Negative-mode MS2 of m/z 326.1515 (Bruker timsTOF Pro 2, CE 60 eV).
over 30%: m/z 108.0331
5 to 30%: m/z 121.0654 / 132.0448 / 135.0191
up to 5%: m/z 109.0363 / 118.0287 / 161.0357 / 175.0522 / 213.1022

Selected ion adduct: [M-H]-. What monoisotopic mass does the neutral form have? 327.1583. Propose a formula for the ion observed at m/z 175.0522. C9H7N2O2-. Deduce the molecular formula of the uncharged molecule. C18H21N3O3. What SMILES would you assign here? Cc1cccc(Oc2ccc(NC(=O)C3(N)CC(O)C3)cn2)c1C.
